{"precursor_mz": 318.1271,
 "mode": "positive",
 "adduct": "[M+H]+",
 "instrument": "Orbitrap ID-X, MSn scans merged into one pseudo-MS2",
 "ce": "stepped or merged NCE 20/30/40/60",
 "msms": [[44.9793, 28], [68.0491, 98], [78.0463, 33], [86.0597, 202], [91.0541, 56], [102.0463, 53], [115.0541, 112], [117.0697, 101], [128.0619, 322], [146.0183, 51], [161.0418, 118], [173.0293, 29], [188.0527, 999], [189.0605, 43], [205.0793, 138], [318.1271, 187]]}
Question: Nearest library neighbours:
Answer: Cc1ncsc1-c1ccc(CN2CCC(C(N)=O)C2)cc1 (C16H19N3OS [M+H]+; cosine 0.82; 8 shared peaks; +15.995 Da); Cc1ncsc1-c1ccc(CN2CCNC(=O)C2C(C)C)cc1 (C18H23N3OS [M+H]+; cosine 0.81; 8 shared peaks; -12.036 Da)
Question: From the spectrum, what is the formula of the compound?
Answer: C16H19N3O2S
Question: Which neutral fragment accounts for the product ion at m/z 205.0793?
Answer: C5H7NO2
Question: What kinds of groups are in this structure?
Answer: amide; alcohol; secondary amine; benzene ring; pyrrolidine; thiazole
Question: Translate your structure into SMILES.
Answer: Cc1ncsc1-c1ccc(CNC(=O)C2CC(O)CN2)cc1
